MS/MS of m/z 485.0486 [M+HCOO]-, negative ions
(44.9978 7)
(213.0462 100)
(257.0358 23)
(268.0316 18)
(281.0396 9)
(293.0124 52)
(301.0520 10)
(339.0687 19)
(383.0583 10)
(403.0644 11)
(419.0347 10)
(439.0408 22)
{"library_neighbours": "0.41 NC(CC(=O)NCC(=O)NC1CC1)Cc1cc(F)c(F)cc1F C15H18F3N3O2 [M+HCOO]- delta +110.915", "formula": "C18H12ClF3N4O4", "fragments": "439.0408 C18H11ClF3N4O4-, 403.0644 C18H10F3N4O4-, 383.0583 C18H9F2N4O4-", "neutral_losses": "CH2O2 (formic acid from the adduct) to 439.0408", "smiles": "Nc1nc(-n2cc(C(=O)O)c(=O)c3cc(F)c(N4CC(O)C4)c(Cl)c32)c(F)cc1F", "name": "Delafloxacin", "instrument": "Orbitrap ID-X, MSn scans merged into one pseudo-MS2", "collision_energy": "stepped or merged NCE 15/20/40/60"}
